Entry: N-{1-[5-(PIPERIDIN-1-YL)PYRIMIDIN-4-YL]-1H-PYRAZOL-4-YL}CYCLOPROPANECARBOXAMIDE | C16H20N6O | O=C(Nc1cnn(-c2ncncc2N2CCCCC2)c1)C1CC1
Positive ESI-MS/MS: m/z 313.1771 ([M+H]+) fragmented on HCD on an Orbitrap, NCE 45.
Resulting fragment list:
# ProductMz	norm. int.
69.0333	0.923
152.0817	0.293
153.0659	0.280
162.1026	0.417
175.0980	0.346
177.1136	0.265
179.1293	0.193
218.1403	0.369
245.1510	0.251
268.1560	0.165
311.1619	0.750
313.1776	1.000
